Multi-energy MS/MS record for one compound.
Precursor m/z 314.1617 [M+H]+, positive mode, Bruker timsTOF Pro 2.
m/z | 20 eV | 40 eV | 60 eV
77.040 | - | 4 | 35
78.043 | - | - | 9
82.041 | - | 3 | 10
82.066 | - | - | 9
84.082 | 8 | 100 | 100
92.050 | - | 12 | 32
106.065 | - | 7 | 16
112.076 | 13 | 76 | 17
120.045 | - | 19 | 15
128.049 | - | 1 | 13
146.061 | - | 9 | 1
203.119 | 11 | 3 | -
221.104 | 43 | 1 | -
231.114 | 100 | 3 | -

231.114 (C13H15N2O2+) rules the low-energy spectrum, and 84.082 (C5H10N+) rules the high-energy one.
1. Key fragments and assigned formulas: 231.114 C13H15N2O2+; 221.104 C10H13N4O2+; 203.119 C12H15N2O+; 128.049 C9H6N+; 120.045 C7H6NO+; 112.076 C6H10NO+; 106.065 C7H8N+; 92.050 C6H6N+
2. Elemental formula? C16H19N5O2
3. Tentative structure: O=C(Nc1ccccc1)C1CCCN(C(=O)Nc2cn[nH]c2)C1
